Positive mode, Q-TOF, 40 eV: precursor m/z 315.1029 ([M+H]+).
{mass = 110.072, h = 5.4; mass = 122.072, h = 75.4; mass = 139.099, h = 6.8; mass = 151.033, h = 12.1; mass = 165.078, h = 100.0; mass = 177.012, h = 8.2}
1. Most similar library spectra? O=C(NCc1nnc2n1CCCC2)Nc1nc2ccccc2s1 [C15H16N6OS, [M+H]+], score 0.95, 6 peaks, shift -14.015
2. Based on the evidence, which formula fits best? C14H14N6OS
3. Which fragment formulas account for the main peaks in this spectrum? 177.012 C8H5N2OS+; 165.078 C7H9N4O+; 151.033 C7H7N2S+; 139.099 C6H11N4+; 122.072 C6H8N3+
4. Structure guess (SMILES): O=C(NCc1nnc2n1CCC2)Nc1nc2ccccc2s1
5. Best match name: 1-(1,3-benzothiazol-2-yl)-3-({5H,6H,7H-pyrrolo[2,1-c][1,2,4]triazol-3-yl}methyl)urea
